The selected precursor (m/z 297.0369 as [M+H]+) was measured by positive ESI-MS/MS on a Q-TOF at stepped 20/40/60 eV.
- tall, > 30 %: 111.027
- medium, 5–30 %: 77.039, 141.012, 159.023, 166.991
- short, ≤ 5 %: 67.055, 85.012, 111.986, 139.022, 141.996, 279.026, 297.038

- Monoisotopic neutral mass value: 296.0289
- Formula, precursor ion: C12H13N2O3S2+
- Note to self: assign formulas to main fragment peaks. 279.026 C12H11N2O2S2+; 166.991 C6H3N2O2S+; 159.023 C5H7N2O2S+; 141.996 C5H4NO2S+; 141.012 C5H5N2OS+; 139.022 C7H7OS+; 111.986 C4H2NOS+; 111.027 C6H7S+
- m/z 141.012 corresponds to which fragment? C5H5N2OS+
- What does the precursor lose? H2O (water) to 279.026
- Write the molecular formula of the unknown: C12H12N2O3S2
- Hydrogen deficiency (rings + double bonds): 8
- Does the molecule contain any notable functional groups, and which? carboxylic acid, amide, thiophene, thiazole
- Structure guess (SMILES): CC(C(=O)NCc1nc(C(=O)O)cs1)c1cccs1
